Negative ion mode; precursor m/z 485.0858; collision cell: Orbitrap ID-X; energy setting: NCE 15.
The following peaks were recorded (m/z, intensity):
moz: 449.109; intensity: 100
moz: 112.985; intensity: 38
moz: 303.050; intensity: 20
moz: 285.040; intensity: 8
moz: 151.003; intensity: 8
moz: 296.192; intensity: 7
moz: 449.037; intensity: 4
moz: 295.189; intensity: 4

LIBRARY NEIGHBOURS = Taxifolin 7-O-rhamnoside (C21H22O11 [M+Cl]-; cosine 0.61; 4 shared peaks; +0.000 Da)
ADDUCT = [M+Cl]-
CANDIDATE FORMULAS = C16H26Cl2F6O3 (+0.2 ppm), C21H22O11 (+0.4 ppm), C14H22N6O9S (-1.1 ppm), C18H20ClFN8OS (+2.4 ppm), C26H18N4O2S (+3.0 ppm); 162 CHNOPSFCl formulas within 5 ppm
FORMULA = C21H22O11
FRAGMENTS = 449.109 C21H21O11-, 303.050 C15H11O7-, 285.040 C15H9O6-, 151.003 C7H3O4-
NEUTRAL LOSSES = ClH (hydrogen chloride) to 449.109
NP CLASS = Shikimates and Phenylpropanoids > Flavonoids
SMILES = CC1OC(OC2C(=O)c3c(O)cc(O)cc3OC2c2ccc(O)c(O)c2)C(O)C(O)C1O
